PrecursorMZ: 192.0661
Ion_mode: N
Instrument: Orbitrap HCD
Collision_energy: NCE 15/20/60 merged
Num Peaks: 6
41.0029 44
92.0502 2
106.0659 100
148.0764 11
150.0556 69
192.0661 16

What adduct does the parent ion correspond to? [M-H]-
What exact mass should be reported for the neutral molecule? 193.0739
What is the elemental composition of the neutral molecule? C10H11NO3
Give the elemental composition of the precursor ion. C10H10NO3-
Assigned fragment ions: 150.0556 C8H8NO2-, 148.0764 C9H10NO-, 106.0659 C7H8N-, 41.0029 C2HO-
Losses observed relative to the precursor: C2H2O (ketene) to 150.0556; CO2 (carbon dioxide) to 148.0764
Tentative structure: CC(=O)N(C)c1ccccc1C(=O)O
